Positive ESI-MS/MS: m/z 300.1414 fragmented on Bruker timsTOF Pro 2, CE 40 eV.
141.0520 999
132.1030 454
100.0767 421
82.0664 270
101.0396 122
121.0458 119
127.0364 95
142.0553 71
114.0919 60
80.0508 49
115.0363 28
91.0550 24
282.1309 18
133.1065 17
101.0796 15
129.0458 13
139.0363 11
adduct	[M+H]+
formula	C15H19F2NO3
groups	amide, alcohol, methoxy, benzene ring, pyrrolidine, aryl fluoride
smiles	C1(CO)CC(OC)CN1C(=O)CCc1cccc(F)c1F
